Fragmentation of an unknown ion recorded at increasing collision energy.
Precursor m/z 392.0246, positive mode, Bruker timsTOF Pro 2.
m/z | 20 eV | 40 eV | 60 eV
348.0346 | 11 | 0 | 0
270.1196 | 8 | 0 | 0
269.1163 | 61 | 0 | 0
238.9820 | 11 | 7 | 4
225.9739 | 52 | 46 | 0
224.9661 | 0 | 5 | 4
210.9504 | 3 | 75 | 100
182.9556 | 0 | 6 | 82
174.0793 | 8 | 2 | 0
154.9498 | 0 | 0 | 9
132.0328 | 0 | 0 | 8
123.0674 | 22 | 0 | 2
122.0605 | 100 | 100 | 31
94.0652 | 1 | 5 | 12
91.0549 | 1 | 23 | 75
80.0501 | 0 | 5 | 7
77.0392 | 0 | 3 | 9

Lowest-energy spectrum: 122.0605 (C7H8NO+) on top. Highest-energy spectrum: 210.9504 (C7H4BrN2O+) on top.
Q: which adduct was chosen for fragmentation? [M+H]+
Fragmentation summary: 348.0346 C15H15BrN3O2+, 269.1163 C15H15N3O2+, 238.9820 C9H8BrN2O+, 210.9504 C7H4BrN2O+, 122.0605 C7H8NO+, 94.0652 C6H8N+, 91.0549 C7H7+
Anyone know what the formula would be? C16H14BrN3O4
Q: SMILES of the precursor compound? COc1ccc(-c2noc(=O)n2Cc2cc(C3CC3)no2)cc1Br
Record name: 3-(3-bromo-4-methoxyphenyl)-4-[(3-cyclopropyl-1,2-oxazol-5-yl)methyl]-4,5-dihydro-1,2,4-oxadiazol-5-one
